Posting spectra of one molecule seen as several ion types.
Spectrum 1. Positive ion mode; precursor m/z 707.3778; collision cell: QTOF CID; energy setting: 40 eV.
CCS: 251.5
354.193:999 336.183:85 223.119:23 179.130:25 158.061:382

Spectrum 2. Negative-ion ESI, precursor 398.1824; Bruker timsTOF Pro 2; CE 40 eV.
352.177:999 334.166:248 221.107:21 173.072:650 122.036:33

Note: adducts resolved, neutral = 353.1853 from 707.3778 as [2M+H]+; 353.1842 from 398.1824 as [M+HCOO]-.
Question: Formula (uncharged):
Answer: C19H23N5O2
Question: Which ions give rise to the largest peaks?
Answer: from the [M+HCOO]- precursor, 352.177 C19H22N5O2-; 334.166 C19H20N5O-; 173.072 C10H9N2O-; 122.036 C5H4N3O-
Question: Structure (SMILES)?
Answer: Cn1cnnc1C1CC(O)C(CNC(=O)c2cn(C)c3ccccc23)C1
